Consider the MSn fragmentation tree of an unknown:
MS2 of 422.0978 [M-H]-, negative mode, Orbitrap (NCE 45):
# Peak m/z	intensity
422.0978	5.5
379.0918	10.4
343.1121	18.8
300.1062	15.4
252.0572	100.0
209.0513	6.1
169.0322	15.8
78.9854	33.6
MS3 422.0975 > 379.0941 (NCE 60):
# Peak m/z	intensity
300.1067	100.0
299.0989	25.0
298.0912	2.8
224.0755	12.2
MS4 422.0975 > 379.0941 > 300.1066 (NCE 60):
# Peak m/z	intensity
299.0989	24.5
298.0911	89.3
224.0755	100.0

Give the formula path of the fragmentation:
C22H17FN3O3S- -(CHNO)-> C21H16FN2O2S-
Formula	C22H18FN3O3S
Smiles	Cc1ccc(S(C)(=O)=O)cc1C(=O)Nc1ccc(-c2nc3c(F)cccc3[nH]2)cc1
